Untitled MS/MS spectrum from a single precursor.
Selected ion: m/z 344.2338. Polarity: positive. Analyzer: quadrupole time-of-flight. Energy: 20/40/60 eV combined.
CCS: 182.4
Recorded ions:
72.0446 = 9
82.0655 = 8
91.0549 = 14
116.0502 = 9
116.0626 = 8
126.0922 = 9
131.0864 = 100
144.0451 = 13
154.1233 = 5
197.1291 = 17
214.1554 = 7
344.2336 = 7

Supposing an [M+H]+ ion, M works out to 344.2338 - 1.0073 = 343.2265 Da.
Tolerance 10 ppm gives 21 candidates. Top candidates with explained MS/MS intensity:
C13H29N9S -0.4 ppm, 77%
C20H29N3O2 +1.6 ppm, 100%
C13H26FN9O +6.1 ppm, 89%
C16H25N9 +9.4 ppm, 69%
Taking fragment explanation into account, C20H29N3O2 ranks highest (+1.6 ppm; RDBE 8).
With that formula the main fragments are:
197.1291 C10H17N2O2+, loss of C10H13N
144.0451 C9H6NO+, loss of C11H24N2O
131.0864 C10H11+, loss of C10H19N3O2
126.0922 C7H12NO+, loss of C13H18N2O
91.0549 C7H7+, loss of C13H23N3O2; benzyl/tropylium
Matched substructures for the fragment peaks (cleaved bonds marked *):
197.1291 *C(=O)N1CCC(CC(=O)N(C)C)CC1
131.0864 *Cc1ccc2c(c1)CCC2
Structure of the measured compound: N-[(2,3-dihydro-1H-inden-5-yl)methyl]-4-[(dimethylcarbamoyl)methyl]piperidine-1-carboxamide, C20H29N3O2, CN(C)C(=O)CC1CCN(C(=O)NCc2ccc3c(c2)CCC3)CC1.
